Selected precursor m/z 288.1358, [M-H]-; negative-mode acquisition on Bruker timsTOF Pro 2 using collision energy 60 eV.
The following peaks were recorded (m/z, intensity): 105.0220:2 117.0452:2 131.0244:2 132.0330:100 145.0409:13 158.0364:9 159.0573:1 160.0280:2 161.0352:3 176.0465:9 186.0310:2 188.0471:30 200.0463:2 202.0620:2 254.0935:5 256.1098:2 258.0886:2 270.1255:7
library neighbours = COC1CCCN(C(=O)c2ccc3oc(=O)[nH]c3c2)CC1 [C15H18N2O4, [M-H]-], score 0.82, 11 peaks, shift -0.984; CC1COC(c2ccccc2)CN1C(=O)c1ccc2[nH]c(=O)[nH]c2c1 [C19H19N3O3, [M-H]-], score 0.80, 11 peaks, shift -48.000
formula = C15H19N3O3
smiles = CCC1(O)CCN(C(=O)c2ccc3[nH]c(=O)[nH]c3c2)CC1
